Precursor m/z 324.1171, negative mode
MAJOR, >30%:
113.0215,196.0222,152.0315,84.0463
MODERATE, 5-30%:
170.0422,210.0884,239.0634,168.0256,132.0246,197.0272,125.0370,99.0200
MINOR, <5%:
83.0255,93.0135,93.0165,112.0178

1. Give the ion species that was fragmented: [M-H]-
2. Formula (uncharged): C15H17F2N3O3
3. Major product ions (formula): 196.0222 C9H4F2NO2-; 170.0422 C8H6F2NO-; 152.0315 C8H4F2N-; 113.0215 C6H3F2-; 84.0463 C4H6NO-
4. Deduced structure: CN1CCN(C(=O)CNC(=O)c2ccc(F)c(F)c2)CCC1=O
5. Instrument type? Bruker timsTOF Pro 2
6. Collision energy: 40 eV
7. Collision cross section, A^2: 171.9
